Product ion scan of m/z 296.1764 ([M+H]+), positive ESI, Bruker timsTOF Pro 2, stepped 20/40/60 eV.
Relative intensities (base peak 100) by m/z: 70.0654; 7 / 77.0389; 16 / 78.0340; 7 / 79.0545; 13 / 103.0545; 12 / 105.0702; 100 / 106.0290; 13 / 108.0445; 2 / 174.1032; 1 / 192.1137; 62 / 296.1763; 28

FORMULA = C18H21N3O
SMILES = CC(c1ccccc1)N1CCC(NC(=O)c2cccnc2)C1
